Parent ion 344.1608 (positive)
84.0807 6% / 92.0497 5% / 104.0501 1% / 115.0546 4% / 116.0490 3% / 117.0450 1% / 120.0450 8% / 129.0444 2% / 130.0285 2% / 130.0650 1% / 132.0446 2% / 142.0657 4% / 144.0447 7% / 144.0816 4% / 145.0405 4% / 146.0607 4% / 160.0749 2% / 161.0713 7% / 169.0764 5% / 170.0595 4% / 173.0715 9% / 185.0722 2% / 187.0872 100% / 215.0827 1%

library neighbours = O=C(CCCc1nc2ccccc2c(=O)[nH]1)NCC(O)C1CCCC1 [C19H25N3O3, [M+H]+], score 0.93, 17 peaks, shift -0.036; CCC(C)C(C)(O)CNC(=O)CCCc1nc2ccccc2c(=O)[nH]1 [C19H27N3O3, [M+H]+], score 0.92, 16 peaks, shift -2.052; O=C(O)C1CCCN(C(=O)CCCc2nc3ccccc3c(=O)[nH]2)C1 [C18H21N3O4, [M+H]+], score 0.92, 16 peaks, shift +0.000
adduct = [M+H]+
candidate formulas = C18H21N3O4 (+0.9 ppm), C17H26ClNO4 (-4.4 ppm), C12H30N3O2PS2 (+5.3 ppm), C17H24F2NO2P (+6.6 ppm), C13H27FNO6P (-7.2 ppm); 51 CHNOPSFCl formulas within 10 ppm
formula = C18H21N3O4
fragments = 187.0872 C11H11N2O+; 173.0715 C10H9N2O+; 169.0764 C11H9N2+; 161.0713 C9H9N2O+; 144.0447 C9H6NO+; 120.0450 C7H6NO+; 92.0497 C6H6N+; 84.0807 C5H10N+
groups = carboxylic acid; amide; benzene ring; pyrimidine
smiles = O=C(CCCc1nc2ccccc2c(=O)[nH]1)NC1(C(=O)O)CCCC1
instrument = Bruker timsTOF Pro 2
collision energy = 60 eV
ccs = 181.8
